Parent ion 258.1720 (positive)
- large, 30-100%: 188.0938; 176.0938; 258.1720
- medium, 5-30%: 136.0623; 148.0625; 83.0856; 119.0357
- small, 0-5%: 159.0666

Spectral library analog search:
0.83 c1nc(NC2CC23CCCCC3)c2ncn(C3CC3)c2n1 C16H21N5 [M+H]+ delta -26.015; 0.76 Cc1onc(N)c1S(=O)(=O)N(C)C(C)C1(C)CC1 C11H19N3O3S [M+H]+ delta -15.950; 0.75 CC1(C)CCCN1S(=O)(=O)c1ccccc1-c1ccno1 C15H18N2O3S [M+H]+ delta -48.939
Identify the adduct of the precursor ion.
[M+H]+
Formula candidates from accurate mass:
C11H20FN5O (-1.8 ppm), C14H19N5 (+2.6 ppm), C13H24ClN3 (-4.5 ppm), C13H23NO4 (+7.8 ppm); 5 CHNOPSFCl formulas within 10 ppm
Write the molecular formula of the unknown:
C14H19N5
Any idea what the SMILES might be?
CC1(C)CC1CNc1ncnc2c1ncn2C1CC1
MS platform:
Bruker timsTOF Pro 2
Which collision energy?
stepped 20/40/60 eV
Collision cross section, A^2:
162.9
